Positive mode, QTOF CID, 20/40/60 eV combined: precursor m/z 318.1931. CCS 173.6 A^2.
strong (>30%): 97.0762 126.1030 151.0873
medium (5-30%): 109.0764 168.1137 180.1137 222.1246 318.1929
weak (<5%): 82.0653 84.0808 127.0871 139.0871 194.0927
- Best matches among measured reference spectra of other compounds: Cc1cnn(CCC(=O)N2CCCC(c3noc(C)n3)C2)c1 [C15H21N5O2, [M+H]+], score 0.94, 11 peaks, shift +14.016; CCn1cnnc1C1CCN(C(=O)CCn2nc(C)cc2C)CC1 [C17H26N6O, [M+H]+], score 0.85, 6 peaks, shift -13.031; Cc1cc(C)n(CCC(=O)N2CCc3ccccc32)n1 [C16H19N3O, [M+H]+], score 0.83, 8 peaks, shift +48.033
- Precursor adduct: [M+H]+
- Monoisotopic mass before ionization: 317.1852
- Deduce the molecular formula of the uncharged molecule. C16H23N5O2
- Give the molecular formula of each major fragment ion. 222.1246 C11H16N3O2+, 180.1137 C9H14N3O+, 168.1137 C8H14N3O+, 151.0873 C8H11N2O+, 126.1030 C6H12N3+, 109.0764 C6H9N2+, 97.0762 C5H9N2+
- Structural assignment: Cc1cc(C)n(CCC(=O)N2CCCC(c3noc(C)n3)C2)n1
- Can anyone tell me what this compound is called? 3-(3,5-dimethyl-1H-pyrazol-1-yl)-1-[3-(5-methyl-1,2,4-oxadiazol-3-yl)piperidin-1-yl]propan-1-one
